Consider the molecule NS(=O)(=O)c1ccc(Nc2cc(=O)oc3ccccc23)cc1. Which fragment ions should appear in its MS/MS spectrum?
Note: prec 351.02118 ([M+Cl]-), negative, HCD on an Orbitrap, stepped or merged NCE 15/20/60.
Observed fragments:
77.96500:3 117.03421:42 133.04044:3 195.02296:4 197.00244:13 235.06390:13 236.07179:23 238.05089:5 315.04440:100
